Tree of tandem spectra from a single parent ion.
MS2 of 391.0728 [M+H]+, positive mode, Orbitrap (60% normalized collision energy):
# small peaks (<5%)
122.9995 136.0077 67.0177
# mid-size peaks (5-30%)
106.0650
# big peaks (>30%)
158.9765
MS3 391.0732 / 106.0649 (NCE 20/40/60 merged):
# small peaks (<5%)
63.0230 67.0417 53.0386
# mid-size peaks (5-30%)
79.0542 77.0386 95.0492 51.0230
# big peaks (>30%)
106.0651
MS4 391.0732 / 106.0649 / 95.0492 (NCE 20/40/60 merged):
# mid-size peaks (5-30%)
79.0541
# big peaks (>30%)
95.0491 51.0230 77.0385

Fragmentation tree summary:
C18H17Cl2N4O2+, minus C11H9Cl2N3O2 gives C7H8N+
Which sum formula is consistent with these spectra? C18H16Cl2N4O2
Known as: SCD inhibitor 1
Structure, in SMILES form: Cc1c(C(=O)Nc2ccc(CO)cc2)nnn1Cc1ccc(Cl)c(Cl)c1
